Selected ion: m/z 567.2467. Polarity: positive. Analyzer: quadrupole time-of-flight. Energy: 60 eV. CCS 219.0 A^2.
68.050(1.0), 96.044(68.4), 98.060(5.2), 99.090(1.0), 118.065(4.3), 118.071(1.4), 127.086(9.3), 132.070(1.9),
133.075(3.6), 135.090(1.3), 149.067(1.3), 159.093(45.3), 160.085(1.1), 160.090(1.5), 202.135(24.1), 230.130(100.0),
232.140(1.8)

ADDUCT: [2M+Na]+
FORMULA: C14H16N4O2
FRAGMENTS: 230.130 C13H16N3O+; 202.135 C12H16N3+; 96.044 C5H6NO+
NAME: 1-methyl-3-[methyl(3-phenyl-1,2,4-oxadiazol-5-yl)amino]pyrrolidin-2-one
SMILES: CN1CCC(N(C)c2nc(-c3ccccc3)no2)C1=O
